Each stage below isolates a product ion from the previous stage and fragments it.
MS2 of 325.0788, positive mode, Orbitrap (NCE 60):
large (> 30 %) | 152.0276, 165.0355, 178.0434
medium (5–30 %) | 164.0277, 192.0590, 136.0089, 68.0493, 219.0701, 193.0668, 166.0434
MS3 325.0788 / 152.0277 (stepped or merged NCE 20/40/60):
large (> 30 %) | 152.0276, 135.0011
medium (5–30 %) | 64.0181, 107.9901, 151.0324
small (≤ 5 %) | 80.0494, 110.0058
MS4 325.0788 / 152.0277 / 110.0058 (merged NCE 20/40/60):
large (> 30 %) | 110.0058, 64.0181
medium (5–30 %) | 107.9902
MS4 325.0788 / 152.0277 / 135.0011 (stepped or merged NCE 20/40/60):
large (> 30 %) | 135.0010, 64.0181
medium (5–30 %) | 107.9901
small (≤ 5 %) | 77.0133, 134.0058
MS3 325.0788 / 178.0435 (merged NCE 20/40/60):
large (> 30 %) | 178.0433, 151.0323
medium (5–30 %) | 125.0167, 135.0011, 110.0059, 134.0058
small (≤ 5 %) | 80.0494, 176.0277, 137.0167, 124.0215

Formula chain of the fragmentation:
C13H17N4O2S2+, minus C7H11NO2S gives C6H6N3S+, minus CH2N2 gives C5H4NS+
C13H17N4O2S2+, minus C7H11NO2S gives C6H6N3S+, minus H3N gives C6H3N2S+
C13H17N4O2S2+, minus C5H9NO2S gives C8H8N3S+
adduct	[M+H]+
formula	C13H16N4O2S2
smiles	O=S(=O)(C1CC1)N1CCN(c2ncnc3sccc23)CC1
